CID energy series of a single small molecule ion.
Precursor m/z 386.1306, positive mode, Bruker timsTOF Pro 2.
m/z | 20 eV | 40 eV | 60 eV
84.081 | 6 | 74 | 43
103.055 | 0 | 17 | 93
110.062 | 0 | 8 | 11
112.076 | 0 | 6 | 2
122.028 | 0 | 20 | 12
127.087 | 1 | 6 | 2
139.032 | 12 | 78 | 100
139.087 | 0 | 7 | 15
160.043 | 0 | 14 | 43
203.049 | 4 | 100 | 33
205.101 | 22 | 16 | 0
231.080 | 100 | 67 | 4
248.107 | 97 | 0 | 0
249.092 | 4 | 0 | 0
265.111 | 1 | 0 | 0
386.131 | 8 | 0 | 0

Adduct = [M+H]+
Formula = C17H24ClN3O3S
Smiles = C1CN(C(=O)NC(C)c2ccc(Cl)cc2)CCC1N1CCCS1(=O)=O
